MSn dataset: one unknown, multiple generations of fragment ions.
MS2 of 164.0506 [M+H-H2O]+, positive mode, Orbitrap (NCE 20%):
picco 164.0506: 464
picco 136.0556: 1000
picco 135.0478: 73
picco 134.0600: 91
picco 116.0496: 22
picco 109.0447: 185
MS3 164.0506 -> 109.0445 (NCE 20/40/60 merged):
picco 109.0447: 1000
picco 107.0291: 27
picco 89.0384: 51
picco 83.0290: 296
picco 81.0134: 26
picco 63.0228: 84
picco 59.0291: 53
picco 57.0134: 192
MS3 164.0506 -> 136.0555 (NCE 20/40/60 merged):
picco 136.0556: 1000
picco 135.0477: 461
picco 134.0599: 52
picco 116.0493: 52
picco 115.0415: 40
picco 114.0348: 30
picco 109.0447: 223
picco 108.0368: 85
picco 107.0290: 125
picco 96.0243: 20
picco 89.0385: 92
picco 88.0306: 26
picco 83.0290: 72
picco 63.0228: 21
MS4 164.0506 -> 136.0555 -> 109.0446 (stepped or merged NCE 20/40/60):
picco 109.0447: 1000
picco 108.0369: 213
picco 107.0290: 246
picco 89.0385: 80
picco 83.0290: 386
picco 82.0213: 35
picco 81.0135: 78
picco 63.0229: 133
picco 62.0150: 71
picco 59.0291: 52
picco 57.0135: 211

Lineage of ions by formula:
C9H7FNO+ -(C2HNO)-> C7H6F+
C9H7FNO+ -(CO)-> C8H7FN+ -(CHN)-> C7H6F+
{"formula": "C9H8FNO2", "smiles": "O=C(O)C1(c2ccc(F)cn2)CC1"}
